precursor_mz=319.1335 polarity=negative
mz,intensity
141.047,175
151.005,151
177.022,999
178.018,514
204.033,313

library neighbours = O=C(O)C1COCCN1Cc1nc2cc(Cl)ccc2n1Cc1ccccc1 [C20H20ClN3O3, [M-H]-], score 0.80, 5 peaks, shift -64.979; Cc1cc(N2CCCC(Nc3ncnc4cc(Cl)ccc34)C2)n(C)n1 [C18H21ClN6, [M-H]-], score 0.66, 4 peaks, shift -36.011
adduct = [M-H]-
candidate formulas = C19H22F2S (-0.8 ppm), C16H21ClN4O (+1.2 ppm), C9H17F5N6O (+7.4 ppm), C13H24F4O2S (-7.9 ppm), C11H23F3N2O3S (+8.2 ppm); 46 CHNOPSFCl formulas within 10 ppm
formula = C16H21ClN4O
fragments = 204.033 C10H7ClN3-, 178.018 C8H5ClN3-, 177.022 C9H6ClN2-
smiles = OCC(CN1CCCCC1)Nc1cnc2cc(Cl)ccc2n1
instrument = Bruker timsTOF Pro 2
collision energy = 60 eV
ccs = 179.4
